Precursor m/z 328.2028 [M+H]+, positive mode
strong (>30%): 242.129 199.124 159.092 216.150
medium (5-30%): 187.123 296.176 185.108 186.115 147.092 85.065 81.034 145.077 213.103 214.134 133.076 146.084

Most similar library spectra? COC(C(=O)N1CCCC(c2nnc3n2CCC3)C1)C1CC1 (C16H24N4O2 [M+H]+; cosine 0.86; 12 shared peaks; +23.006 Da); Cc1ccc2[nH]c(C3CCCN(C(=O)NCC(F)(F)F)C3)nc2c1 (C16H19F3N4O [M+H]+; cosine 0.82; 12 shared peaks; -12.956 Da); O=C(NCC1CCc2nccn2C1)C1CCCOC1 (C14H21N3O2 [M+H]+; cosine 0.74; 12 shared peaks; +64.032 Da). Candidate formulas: C12H25N9S (+0.5 ppm), C16H26FN3O3 (-0.9 ppm), C17H30NO3P (-2.5 ppm), C19H25N3O2 (+2.6 ppm), C15H31ClFNO3 (-6.5 ppm); 28 CHNOPSFCl formulas within 10 ppm. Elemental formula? C19H25N3O2. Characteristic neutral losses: CH4O (methanol) to 296.176. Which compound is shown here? 2-cyclopropyl-2-methoxy-1-[3-(5-methyl-1H-1,3-benzodiazol-2-yl)piperidin-1-yl]ethan-1-one. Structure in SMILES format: c1(C2CCCN(C(=O)C(OC)C3CC3)C2)nc2cc(C)ccc2[nH]1. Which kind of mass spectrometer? Bruker timsTOF Pro 2. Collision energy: 40 eV. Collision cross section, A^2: 178.7.
